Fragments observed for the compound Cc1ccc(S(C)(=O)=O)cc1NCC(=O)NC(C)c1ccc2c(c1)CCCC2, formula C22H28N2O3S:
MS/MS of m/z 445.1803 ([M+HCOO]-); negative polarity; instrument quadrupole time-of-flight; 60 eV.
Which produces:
78.9856[50] [CH3O2S-]
117.0585[44] [C8H7N-]
119.0739[39] [C8H9N-]
145.0535[13] [C9H7NO-]
161.0481[13]
169.0204[15] [C7H7NO2S-]
181.0206[100] [C8H7NO2S-]
182.0282[18] [C8H8NO2S-]
183.0355[58]
184.0441[53] [C8H10NO2S-]
194.0284[35] [C9H8NO2S-]
196.0446[62] [C9H10NO2S-]
198.0596[20] [C9H12NO2S-]
209.0155[48]
224.0394[21] [C10H10NO3S-]
225.0365[15]
